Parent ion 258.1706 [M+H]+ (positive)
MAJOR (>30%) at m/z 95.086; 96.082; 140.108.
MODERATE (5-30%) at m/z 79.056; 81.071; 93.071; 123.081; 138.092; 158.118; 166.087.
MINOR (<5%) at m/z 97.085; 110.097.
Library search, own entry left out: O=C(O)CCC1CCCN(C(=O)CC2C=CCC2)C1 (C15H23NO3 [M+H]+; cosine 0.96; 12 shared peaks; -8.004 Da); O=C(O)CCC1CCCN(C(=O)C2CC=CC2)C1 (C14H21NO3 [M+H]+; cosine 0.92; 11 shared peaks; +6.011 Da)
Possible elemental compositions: C13H23NO4 (+2.4 ppm), C14H19N5 (-2.8 ppm), C14H24FNS (+7.7 ppm); 5 CHNOPSFCl formulas within 10 ppm
Formula: C13H23NO4
Parent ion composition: C13H24NO4+
Which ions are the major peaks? 158.118 C8H16NO2+; 140.108 C8H14NO+; 138.092 C8H12NO+; 123.081 C8H11O+; 96.082 C6H10N+; 95.086 C7H11+; 81.071 C6H9+; 79.056 C6H7+
What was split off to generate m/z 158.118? C5H8O2
Assigned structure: COC(C)CC(=O)N1CCCC(CCC(=O)O)C1
Instrument: Bruker timsTOF Pro 2
Which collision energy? 40 eV
CCS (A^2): 157.6
